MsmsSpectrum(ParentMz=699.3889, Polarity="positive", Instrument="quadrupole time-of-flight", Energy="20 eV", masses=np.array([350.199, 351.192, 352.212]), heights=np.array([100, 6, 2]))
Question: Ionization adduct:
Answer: [2M+H]+
Question: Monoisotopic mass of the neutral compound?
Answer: 349.1903
Question: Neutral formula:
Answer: C20H23N5O
Question: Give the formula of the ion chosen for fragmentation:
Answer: C40H47N10O2+
Question: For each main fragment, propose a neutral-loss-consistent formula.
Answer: 350.199 C20H24N5O+
